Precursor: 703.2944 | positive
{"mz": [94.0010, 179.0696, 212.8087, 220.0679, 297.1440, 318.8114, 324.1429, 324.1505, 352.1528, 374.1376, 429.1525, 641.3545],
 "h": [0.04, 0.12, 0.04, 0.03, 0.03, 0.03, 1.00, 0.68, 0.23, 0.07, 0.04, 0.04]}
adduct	[2M+H]+
formula	C17H17N7O2
fragments	352.1528 C17H18N7O2+
smiles	C1CN(c2ccc(C(=O)Nc3cccc(-n4cnnn4)c3)cn2)CCO1
instrument	Bruker timsTOF Pro 2
collision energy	40 eV
ccs	274.3
